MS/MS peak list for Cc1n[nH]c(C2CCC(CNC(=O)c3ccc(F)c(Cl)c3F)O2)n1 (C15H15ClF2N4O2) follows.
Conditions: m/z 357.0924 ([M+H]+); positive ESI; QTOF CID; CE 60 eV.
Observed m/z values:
Faint [≤ 5 %]: 80.050; 107.061; 92.050
Moderate [5–30 %]: 148.088; 96.984; 122.072
Intense [> 30 %]: 174.978; 146.981
